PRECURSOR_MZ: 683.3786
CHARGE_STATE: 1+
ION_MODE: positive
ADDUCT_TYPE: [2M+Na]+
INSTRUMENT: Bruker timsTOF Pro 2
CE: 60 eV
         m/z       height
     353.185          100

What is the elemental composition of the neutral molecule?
C19H26N2O3
